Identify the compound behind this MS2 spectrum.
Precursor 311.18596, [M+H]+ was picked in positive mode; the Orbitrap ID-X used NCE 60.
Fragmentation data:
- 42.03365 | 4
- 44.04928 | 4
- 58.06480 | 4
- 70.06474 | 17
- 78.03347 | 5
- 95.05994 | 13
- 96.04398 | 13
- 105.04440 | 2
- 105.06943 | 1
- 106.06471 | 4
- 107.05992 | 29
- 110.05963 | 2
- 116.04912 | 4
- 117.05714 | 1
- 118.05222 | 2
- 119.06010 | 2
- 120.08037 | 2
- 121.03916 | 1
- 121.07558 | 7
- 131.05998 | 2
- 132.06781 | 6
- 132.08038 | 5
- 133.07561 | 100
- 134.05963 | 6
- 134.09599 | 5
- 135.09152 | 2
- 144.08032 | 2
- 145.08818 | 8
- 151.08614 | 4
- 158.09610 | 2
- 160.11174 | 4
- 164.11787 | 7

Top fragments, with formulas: 164.11787 C9H14N3+, 134.05963 C8H8NO+, 133.07561 C8H9N2+, 121.07558 C7H9N2+, 107.05992 C6H7N2+, 96.04398 C5H6NO+, 95.05994 C5H7N2+, 70.06474 C4H8N+
Calculated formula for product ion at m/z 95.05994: C5H7N2+
Precursor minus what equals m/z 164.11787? C9H9NO
Suggest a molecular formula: C18H22N4O
In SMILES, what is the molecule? Cc1ccc(NC(=O)N(C)C2CN(c3ccccn3)C2)cc1C
